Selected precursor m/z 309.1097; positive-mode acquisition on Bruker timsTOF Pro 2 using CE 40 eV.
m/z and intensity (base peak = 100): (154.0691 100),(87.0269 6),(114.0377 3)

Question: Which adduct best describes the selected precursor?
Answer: [M+H]+
Question: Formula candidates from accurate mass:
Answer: C15H20N2OS2 (+2.3 ppm), C12H16ClF3N4 (+2.8 ppm), C14H16N2O6 (+5.2 ppm); 54 CHNOPSFCl formulas within 10 ppm
Question: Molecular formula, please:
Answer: C15H20N2OS2
Question: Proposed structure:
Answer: Cc1nc(C(C)(C)NC(=O)CCc2ccsc2)sc1C
